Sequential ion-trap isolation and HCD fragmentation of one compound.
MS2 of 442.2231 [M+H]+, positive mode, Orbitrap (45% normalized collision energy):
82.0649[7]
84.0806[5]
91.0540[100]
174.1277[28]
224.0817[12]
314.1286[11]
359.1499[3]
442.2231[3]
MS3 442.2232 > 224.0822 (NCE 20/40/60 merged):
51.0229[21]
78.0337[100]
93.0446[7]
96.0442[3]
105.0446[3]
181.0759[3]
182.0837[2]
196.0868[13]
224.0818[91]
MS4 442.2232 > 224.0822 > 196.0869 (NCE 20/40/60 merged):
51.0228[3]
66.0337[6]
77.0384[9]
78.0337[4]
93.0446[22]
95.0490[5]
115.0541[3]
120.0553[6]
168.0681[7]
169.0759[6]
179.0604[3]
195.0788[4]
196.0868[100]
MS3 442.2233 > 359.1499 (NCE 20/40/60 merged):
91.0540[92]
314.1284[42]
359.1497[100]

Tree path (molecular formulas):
C26H28N5O2+ -(C13H18N2O)-> C13H10N3O+ -(CO)-> C12H10N3+
Composition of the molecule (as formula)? C26H27N5O2. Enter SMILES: O=C(Cn1c(=O)n(-c2ccccc2)c2ncccc21)NC1CCN(Cc2ccccc2)CC1. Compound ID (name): N-(1-BENZYLPIPERIDIN-4-YL)-2-{2-OXO-3-PHENYL-1H,2H,3H-IMIDAZO[4,5-B]PYRIDIN-1-YL}ACETAMIDE.
